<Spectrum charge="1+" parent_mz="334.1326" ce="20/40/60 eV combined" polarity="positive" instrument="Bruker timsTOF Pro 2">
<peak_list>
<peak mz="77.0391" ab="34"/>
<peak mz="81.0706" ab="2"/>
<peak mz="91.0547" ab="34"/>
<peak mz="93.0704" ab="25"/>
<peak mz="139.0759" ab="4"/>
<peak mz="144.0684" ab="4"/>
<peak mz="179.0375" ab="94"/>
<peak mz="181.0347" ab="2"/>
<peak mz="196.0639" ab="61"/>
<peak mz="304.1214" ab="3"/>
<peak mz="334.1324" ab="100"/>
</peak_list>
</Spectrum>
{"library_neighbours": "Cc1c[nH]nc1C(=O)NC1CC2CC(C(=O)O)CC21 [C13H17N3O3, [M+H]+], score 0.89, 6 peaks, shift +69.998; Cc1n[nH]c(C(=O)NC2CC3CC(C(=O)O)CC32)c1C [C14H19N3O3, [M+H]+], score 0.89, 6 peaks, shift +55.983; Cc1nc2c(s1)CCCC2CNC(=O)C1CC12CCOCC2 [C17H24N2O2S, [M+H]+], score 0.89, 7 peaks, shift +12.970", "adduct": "[M+H]+", "neutral_mass": "333.1244", "formula": "C17H20ClN3O2", "fragments": "196.0639 C9H11ClN3+, 179.0375 C9H8ClN2+, 91.0547 C7H7+", "groups": "amide; benzene ring; imidazole; aryl chloride", "smiles": "Cn1c(CNC(=O)C2CC23CCOCC3)nc2cc(Cl)ccc21"}
